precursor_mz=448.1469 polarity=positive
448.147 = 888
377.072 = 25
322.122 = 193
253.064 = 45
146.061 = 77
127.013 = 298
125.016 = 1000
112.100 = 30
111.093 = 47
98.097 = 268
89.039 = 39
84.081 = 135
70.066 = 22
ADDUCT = [M+H]+
FORMULA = C22H26ClN3O3S
DIAGNOSTIC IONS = 70.066 = pyrrolinium (proline/pyrrolidine immonium)
RDBE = 11
NAME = N-[(4-chlorophenyl)methyl]-1-oxo-N-[2-(pyrrolidin-1-yl)ethyl]-1,2,3,4-tetrahydroisoquinoline-7-sulfonamide
SMILES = O=C1NCCc2ccc(S(=O)(=O)N(CCN3CCCC3)Cc3ccc(Cl)cc3)cc21
INSTRUMENT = Bruker timsTOF Pro 2
COLLISION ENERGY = stepped 20/40/60 eV
CCS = 204.7
